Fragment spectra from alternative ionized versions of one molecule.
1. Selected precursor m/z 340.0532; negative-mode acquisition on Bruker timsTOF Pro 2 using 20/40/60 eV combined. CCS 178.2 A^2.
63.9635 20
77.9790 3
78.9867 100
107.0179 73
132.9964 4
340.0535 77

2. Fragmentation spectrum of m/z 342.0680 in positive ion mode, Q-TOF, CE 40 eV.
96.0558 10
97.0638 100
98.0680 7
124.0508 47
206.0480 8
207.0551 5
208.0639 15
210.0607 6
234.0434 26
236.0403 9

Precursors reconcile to 341.0605 from 340.0532 as [M-H]-, 341.0607 from 342.0680 as [M+H]+.
formula: C14H16ClN3O3S
fragments: from the [M+H]+ precursor, 234.0434 C11H9ClN3O+; 208.0639 C10H11ClN3+; 206.0480 C10H9ClN3+; 124.0508 C5H6N3O+; 96.0558 C4H6N3+
smiles: CCS(=O)(=O)CC(=O)Nc1cc(C)nn1-c1cccc(Cl)c1
